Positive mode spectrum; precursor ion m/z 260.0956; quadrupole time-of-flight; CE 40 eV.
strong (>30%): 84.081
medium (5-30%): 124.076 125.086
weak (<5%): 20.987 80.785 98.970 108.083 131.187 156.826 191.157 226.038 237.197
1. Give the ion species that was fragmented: [M+H-H2O]+
2. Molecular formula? C11H19NO5S
3. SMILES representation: O=C(CS(=O)(=O)C(C)C)NC1(C(=O)O)CCCC1
